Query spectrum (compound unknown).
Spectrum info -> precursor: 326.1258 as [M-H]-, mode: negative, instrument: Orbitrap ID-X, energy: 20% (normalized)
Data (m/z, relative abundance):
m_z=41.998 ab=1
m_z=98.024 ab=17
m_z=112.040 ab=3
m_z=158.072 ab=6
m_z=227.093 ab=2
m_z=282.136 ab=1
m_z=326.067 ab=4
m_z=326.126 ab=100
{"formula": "C16H17N5O3", "smiles": "c1cncc(-c2cc(CNC(=O)CN3C(=O)CCC3=O)n(C)n2)c1"}
